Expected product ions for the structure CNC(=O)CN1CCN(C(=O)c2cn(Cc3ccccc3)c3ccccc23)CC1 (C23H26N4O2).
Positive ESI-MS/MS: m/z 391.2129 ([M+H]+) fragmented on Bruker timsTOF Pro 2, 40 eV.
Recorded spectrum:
91.0545	86	C7H7+
206.0973	5	C15H12N+
234.0924	100	C16H12NO+
